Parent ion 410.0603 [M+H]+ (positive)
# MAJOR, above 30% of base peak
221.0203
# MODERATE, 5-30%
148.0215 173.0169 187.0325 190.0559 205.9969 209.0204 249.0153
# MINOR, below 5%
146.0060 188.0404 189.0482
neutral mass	409.0530
formula	C18H14F3N3OS2
name	2-(6,7-dihydro-5H-cyclopenta[4,5]thieno[2,3-d]pyrimidin-4-ylsulfanyl)-N-[3-(trifluoromethyl)phenyl]acetamide
smiles	O=C(CSc1ncnc2sc3c(c12)CCC3)Nc1cccc(C(F)(F)F)c1
instrument	Orbitrap ID-X
collision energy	NCE 60%
